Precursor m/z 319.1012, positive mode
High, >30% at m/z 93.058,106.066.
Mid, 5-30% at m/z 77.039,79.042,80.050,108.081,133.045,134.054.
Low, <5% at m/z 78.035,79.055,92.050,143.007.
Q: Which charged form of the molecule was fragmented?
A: [M+H]+
Q: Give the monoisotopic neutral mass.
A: 318.0935
Q: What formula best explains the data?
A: C17H16ClFN2O
Q: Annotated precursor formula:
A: C17H17ClFN2O+
Q: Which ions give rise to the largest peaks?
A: 134.054 C9H7F+, 106.066 C7H8N+, 93.058 C6H7N+
Q: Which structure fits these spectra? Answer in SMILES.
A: CC(C(=O)NC1CC1c1ccc(Cl)c(F)c1)c1ccncc1
Q: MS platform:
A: Bruker timsTOF Pro 2
Q: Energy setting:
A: 60 eV
Q: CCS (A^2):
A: 186.7
